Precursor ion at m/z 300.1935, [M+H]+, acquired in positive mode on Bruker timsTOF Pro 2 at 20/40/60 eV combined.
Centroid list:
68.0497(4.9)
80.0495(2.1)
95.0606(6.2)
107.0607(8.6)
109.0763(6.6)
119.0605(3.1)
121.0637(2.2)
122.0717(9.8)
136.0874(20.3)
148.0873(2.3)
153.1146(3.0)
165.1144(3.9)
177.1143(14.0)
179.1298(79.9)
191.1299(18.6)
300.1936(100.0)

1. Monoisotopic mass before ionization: 299.1858
2. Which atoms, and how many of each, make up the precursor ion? C15H22N7+
3. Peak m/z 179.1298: C9H15N4+
4. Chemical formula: C15H21N7
5. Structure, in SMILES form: Cc1cc(N(C)C)nc(N2CCn3c(nnc3C3CC3)C2)n1
